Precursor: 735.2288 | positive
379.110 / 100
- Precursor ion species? [2M+Na]+
- Exact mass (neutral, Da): 356.1195
- Suggest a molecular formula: C19H20N2O3S
- Instrument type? Bruker timsTOF Pro 2
- Energy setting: 20 eV
- CCS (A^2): 252.0
